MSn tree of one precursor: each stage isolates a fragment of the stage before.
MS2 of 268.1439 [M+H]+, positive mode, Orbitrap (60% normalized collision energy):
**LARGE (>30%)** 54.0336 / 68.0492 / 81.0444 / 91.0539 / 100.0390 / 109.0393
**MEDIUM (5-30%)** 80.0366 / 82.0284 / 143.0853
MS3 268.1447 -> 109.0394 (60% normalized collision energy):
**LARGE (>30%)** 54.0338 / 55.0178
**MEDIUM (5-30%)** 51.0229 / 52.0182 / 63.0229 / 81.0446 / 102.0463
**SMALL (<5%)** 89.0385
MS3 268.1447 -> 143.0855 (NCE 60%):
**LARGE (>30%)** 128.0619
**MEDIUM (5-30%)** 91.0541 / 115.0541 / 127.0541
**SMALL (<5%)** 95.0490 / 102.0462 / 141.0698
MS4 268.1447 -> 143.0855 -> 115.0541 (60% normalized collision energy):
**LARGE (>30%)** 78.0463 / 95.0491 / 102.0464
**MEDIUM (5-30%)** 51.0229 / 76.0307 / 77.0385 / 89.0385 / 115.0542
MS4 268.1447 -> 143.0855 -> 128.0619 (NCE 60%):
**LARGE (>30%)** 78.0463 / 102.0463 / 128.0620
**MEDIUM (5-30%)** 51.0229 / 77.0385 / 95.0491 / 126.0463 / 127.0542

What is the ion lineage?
C16H18N3O+ -(C11H13N)-> C5H5N2O+
C16H18N3O+ -(C5H7N3O)-> C11H11+ -(C2H4)-> C9H7+
C16H18N3O+ -(C5H7N3O)-> C11H11+ -(CH3)-> C10H8+
Q: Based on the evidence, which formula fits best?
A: C16H17N3O
Q: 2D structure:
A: O=C(c1ccnnc1)N1CCC(Cc2ccccc2)C1
Q: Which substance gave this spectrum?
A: 4-(3-benzylpyrrolidine-1-carbonyl)pyridazine
